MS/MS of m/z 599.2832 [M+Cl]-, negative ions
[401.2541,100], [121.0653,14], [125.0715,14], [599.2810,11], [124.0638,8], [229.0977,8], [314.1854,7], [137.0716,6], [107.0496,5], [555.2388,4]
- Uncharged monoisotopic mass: 564.3159
- What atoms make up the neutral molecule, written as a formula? C28H44N4O8
- MS2 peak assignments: 137.0716 C7H9N2O-, 125.0715 C6H9N2O-, 121.0653 C8H9O-, 107.0496 C7H7O-
- Anyone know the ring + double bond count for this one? 9
- What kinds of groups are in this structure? amide, alcohol, secondary amine, glycoside, benzene ring, pyrazole
- Exam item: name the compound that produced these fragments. Mizagliflozin
- Report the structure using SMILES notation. Cc1cc(OCCCNCC(C)(C)C(N)=O)ccc1Cc1c(OC2OC(CO)C(O)C(O)C2O)n[nH]c1C(C)C
- Instrument: Orbitrap ID-X
- Energy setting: merged NCE 20/30/60
